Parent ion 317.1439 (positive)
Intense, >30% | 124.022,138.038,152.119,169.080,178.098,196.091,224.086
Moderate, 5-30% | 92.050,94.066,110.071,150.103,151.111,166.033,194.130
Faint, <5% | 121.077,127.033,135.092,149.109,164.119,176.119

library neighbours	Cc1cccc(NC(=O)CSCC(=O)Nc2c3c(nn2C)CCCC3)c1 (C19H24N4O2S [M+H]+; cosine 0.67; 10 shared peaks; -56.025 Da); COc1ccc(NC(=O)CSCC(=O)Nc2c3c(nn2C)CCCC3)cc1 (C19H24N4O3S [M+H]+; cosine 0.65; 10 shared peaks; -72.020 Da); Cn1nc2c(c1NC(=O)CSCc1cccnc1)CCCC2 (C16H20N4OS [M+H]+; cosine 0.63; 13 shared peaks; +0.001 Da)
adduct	[M+H]+
neutral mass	316.1358
formula	C16H20N4OS
groups	amide; thioether; pyridine; pyrazole
smiles	Cn1nc2c(c1NC(=O)CSCc1ccccn1)CCCC2
name	N-(2-methyl-4,5,6,7-tetrahydro-2H-indazol-3-yl)-2-{[(pyridin-2-yl)methyl]sulfanyl}acetamide
instrument	Bruker timsTOF Pro 2
collision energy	40 eV
ccs	178.0
